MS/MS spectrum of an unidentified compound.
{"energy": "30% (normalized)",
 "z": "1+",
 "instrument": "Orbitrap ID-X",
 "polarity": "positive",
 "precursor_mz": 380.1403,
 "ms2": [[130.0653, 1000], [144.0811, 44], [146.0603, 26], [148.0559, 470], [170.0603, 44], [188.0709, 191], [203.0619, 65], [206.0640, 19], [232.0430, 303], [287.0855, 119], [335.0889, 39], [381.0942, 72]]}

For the [M+H]+ case the neutral comes to 380.1403 - 1.0073 = 379.1330 Da.
Considering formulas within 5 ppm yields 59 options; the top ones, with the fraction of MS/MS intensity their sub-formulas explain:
C21H18FN3O3 -0.5 ppm, 95%
C12H20F2N7O3P -0.8 ppm, 83%
C15H19FN7O2P +2.2 ppm, 95%
Equal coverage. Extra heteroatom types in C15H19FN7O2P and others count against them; C21H18FN3O3 stands (-0.5 ppm, RDBE 14).
With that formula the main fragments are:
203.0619 C11H8FN2O+, loss of C10H11NO2
188.0709 C11H10NO2+, loss of C10H9FN2O
170.0603 C11H8NO+, loss of C10H11FN2O2
148.0559 C9H7FN+, loss of C12H12N2O3
130.0653 C9H8N+, loss of C12H11FN2O3; indolylmethyl (quinolinium)
Candidate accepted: O=C(Cn1ccc2ccc(F)cc21)NC(Cc1c[nH]c2ccccc12)C(=O)O, C21H18FN3O3.
